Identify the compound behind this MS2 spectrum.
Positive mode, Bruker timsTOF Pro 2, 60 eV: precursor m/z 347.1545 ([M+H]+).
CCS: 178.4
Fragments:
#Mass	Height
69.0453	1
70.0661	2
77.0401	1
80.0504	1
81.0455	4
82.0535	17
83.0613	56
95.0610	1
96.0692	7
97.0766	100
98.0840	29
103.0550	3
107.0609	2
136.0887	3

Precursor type [M+H]+; M(neutral) = 347.1545 - 1.0073 = 346.1472 Da.
Accurate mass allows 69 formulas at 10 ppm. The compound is C17H22N4O2S (+2.5 ppm, 9 rings plus double bonds).
Candidate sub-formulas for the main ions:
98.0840 C5H10N2+, loss of C12H13N2O2S
97.0766 C5H9N2+, loss of C12H14N2O2S
96.0692 C5H8N2+, loss of C12H15N2O2S
83.0613 C4H7N2+, loss of C13H16N2O2S
82.0535 C4H6N2+, loss of C13H17N2O2S
81.0455 C4H5N2+, loss of C13H18N2O2S
Annotated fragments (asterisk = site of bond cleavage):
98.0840 *C1CN(*)CCN1C
97.0766 *C1CN(*)CCN1C
83.0613 *c1nccn1C
82.0535 *c1nccn1C
All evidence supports C17H22N4O2S with the connectivity C=Cc1ccc(S(=O)(=O)N2CCN(C)C(c3nccn3C)C2)cc1.
